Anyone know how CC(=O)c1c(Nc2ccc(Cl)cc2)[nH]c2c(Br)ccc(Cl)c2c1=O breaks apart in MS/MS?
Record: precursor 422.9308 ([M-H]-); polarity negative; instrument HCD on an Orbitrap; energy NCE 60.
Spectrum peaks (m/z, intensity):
strong (>30%): 78.9184 [Br-] 380.9190 [C15H8BrCl2N2O-]
medium (5-30%): 65.9981 147.9956 151.0064 203.9213 228.9165 300.9930 [C15H7Cl2N2O-]
weak (<5%): 191.9447 234.9504 [C9H4BrN2O-] 265.0163 [C15H6ClN2O-] 270.9272 [C9H5BrClN2O-] 344.9420 [C15H7BrClN2O-] 378.9035 [C15H6BrCl2N2O-] 406.8983 [C16H6BrCl2N2O2-]
